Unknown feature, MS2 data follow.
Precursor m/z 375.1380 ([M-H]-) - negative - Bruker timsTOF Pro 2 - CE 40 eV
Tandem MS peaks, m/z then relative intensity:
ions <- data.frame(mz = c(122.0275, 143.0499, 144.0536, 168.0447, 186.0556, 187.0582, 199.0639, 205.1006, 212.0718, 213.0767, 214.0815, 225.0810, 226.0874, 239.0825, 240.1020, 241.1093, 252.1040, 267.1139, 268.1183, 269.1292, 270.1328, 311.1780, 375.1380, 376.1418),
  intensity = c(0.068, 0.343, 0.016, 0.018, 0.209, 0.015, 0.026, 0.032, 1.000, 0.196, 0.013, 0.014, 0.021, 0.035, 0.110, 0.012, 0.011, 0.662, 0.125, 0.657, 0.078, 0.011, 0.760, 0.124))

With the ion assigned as [M-H]-, the free molecule has mass 375.1380 + 1.0073 = 376.1453.
Mass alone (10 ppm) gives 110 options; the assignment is C19H24N2O4S, error -1.1 ppm, RDBE 9.
What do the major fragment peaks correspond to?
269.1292 C16H17N2O2-, loss of C3H6O2S
267.1139 C16H15N2O2-, loss of C3H8O2S
240.1020 C15H14NO2-, loss of C4H9NO2S
239.0825 C14H11N2O2-, loss of C5H12O2S
212.0718 C13H10NO2-, loss of C6H13NO2S
186.0556 C11H8NO2-, loss of C8H15NO2S
122.0275 C3H8NO2S-, loss of C16H15NO2
Verdict: CCCS(=O)(=O)N1CCC(NC(=O)c2ccc3ccccc3c2O)CC1 (formula C19H24N2O4S).
